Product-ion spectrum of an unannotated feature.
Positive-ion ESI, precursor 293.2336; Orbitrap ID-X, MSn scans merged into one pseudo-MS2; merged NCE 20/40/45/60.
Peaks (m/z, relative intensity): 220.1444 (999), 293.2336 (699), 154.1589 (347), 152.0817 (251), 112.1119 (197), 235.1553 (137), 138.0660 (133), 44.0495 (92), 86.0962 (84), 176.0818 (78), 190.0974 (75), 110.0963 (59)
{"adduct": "[M+H]+", "formula": "C16H28N4O", "smiles": "COc1c(C)ncnc1N1CCC(CN(C)C(C)C)CC1"}
